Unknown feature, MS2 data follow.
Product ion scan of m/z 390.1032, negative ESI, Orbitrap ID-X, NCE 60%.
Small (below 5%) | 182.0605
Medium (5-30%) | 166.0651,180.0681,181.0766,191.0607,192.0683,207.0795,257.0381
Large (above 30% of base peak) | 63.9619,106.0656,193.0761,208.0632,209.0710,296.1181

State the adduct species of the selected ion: [M-H]-
Elemental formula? C20H17N5O2S
What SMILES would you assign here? Cc1ccccc1NS(=O)(=O)c1ccc(-c2ccc(-n3cnnn3)cc2)cc1
